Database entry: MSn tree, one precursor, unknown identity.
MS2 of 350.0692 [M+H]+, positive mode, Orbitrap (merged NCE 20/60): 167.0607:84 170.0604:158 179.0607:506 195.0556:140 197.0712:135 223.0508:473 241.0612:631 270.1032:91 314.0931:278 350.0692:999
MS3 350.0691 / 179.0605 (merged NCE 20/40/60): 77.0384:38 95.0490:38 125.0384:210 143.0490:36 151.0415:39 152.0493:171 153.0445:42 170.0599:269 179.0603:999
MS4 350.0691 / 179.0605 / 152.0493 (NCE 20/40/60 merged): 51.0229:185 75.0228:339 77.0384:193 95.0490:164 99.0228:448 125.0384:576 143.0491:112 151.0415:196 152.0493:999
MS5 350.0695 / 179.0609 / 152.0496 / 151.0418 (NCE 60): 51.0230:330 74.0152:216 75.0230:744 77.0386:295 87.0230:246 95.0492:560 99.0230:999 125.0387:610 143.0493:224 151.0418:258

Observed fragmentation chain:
C19H13ClN3O2+, minus C7H6ClNO2 gives C12H7N2+, minus CHN gives C11H6N+, minus H gives C11H5N+
{"formula": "C19H12ClN3O2", "smiles": "Clc1cccc(Nc2nc3cc(C(=O)O)ccc3c3cnccc23)c1", "name": "Silmitasertib"}
